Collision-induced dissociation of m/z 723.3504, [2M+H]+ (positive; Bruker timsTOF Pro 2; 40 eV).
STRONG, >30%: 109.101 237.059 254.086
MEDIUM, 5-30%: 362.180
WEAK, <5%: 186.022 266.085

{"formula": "C20H27NO3S", "fragments": "254.086 C12H16NO3S+; 237.059 C12H13O3S+; 109.101 C8H13+", "rdbe": "8", "smiles": "C1(C2(CNC(=O)c3ccc(S(=O)(=O)C4CCCC4)cc3)CCC2)CC1"}
